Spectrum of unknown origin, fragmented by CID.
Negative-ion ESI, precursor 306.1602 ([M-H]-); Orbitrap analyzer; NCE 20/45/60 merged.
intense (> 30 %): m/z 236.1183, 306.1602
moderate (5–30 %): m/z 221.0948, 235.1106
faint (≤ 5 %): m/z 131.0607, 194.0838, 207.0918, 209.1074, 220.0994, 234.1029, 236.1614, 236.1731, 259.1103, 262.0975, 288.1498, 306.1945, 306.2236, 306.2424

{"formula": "C19H21N3O", "smiles": "CCCC(=O)Nc1cc(-c2nc3ccc(C)cc3[nH]2)ccc1C", "name": "N-[2-METHYL-5-(6-METHYL-1H-1,3-BENZODIAZOL-2-YL)PHENYL]BUTANAMIDE"}
